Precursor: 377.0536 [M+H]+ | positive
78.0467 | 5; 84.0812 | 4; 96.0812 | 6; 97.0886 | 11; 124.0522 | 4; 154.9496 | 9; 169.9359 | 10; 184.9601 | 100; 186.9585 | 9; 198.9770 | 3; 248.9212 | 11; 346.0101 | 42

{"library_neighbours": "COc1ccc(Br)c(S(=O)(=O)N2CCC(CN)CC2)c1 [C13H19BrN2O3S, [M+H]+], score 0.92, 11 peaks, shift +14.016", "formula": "C14H21BrN2O3S", "diagnostic_ions": "84.0812 = tetrahydropyridinium (piperidine type)", "rdbe": "5", "groups": "methoxy; secondary amine; sulfonamide; benzene ring; piperidine; aryl bromide", "smiles": "O=S(=O)(c1cc(OC)ccc1Br)N1CCC(CNC)CC1", "name": "{[1-(2-bromo-5-methoxybenzenesulfonyl)piperidin-4-yl]methyl}(methyl)amine", "instrument": "Bruker timsTOF Pro 2", "collision_energy": "40 eV", "ccs": "173.8"}
